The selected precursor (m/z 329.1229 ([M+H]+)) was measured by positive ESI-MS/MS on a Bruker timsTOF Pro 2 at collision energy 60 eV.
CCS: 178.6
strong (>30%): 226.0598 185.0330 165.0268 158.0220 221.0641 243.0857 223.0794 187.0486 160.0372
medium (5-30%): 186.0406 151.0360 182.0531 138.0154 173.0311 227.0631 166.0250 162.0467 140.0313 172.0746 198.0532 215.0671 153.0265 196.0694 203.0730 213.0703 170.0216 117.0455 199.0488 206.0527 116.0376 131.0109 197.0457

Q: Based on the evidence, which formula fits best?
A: C14H15F3N4O2
Q: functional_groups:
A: amide; methoxy; benzene ring; trifluoromethyl
Q: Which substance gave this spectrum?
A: 3-methoxy-N-[3-(5-methyl-1H-1,2,4-triazol-3-yl)-5-(trifluoromethyl)phenyl]propanamide
Q: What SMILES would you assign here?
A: COCCC(=O)Nc1cc(-c2n[nH]c(C)n2)cc(C(F)(F)F)c1
